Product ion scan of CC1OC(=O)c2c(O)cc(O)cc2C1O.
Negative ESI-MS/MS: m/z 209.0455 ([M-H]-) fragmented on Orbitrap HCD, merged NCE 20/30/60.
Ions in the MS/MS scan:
mass_to_charge = np.array([65.039, 93.034, 95.014, 97.029, 121.029, 137.024, 165.019, 209.045])
intensity = np.array([3, 16, 32, 5, 6, 7, 100, 37])
annotation = ["C5H5-", "C6H5O-", "", "", "C7H5O2-", "C7H5O3-", "C8H5O4-", "C10H9O5-"]
